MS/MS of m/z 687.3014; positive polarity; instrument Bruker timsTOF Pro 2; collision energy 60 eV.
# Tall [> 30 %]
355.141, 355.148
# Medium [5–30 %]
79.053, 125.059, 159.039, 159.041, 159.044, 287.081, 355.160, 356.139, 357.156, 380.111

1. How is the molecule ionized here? [2M+Na]+
2. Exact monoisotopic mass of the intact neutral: 332.1558
3. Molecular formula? C18H24N2O2S
4. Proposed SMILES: Cc1ccc(SC2CCCC2)c(C(=O)N2CCNC(=O)CC2)c1
5. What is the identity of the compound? 1-[2-(cyclopentylsulfanyl)-5-methylbenzoyl]-1,4-diazepan-5-one
